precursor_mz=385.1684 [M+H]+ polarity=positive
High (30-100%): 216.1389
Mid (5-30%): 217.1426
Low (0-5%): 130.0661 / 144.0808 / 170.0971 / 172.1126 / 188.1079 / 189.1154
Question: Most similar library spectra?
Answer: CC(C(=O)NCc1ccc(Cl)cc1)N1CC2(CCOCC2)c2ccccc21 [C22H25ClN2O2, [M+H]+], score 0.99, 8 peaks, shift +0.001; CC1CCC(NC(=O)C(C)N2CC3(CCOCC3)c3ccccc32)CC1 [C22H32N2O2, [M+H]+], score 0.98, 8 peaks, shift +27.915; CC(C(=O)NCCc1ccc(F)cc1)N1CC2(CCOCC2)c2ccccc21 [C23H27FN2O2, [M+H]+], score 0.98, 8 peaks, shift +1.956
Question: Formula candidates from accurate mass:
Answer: C12H28N6O4S2 (-0.6 ppm), C22H25ClN2O2 (+1.7 ppm), C11H24F4N4O6 (-5.4 ppm), C15H24N6O4S (+8.2 ppm), C13H26FN4O6P (+9.7 ppm); 95 CHNOPSFCl formulas within 10 ppm
Question: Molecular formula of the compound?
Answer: C22H25ClN2O2
Question: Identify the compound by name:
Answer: N-[(2-chlorophenyl)methyl]-2-{1,2-dihydrospiro[indole-3,4'-oxan]-1-yl}propanamide
Question: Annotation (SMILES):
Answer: N1(C(C)C(=O)NCc2ccccc2Cl)CC2(CCOCC2)c2ccccc21
Question: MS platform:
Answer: Bruker timsTOF Pro 2
Question: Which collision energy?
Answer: 40 eV
Question: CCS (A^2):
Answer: 191.6
